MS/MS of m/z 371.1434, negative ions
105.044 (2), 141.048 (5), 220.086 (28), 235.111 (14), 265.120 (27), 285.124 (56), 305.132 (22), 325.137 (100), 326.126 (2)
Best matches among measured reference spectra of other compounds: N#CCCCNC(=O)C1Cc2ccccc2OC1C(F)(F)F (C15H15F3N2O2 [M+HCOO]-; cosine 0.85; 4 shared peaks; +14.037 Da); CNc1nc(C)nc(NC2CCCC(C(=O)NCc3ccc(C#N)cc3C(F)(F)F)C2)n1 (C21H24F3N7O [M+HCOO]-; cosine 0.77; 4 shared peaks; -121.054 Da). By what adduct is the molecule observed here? [M+HCOO]-. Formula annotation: C13H21F3N2O4. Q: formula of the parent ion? C14H22F3N2O6-. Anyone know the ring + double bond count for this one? 3. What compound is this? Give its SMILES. O=C(NCC1(O)CCOCC1)C1COCCN1CC(F)(F)F. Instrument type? Bruker timsTOF Pro 2. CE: stepped 20/40/60 eV. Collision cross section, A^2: 179.1.
